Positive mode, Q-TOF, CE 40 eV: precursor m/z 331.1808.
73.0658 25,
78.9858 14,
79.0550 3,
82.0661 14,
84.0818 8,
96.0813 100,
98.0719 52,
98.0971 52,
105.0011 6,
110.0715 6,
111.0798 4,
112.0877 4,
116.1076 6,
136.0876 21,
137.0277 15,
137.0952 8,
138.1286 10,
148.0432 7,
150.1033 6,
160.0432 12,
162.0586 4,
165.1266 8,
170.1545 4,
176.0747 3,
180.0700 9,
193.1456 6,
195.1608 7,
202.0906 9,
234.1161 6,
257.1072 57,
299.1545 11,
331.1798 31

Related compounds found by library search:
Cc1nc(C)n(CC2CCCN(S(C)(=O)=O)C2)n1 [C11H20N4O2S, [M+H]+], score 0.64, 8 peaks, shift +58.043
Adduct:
[M+H]+
Which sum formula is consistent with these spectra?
C14H26N4O3S
Fragmentation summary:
257.1072 C10H17N4O2S+; 137.0277 C4H9O3S+; 136.0876 C7H10N3+; 98.0971 C6H12N+; 98.0719 C4H8N3+; 96.0813 C6H10N+; 78.9858 CH3O2S+; 73.0658 C4H9O+
Can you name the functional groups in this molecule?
methoxy, sulfonamide, piperidine
Deduced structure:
C1C(Cn2nc(C)nc2C)CCCN1S(=O)(=O)CC(C)OC
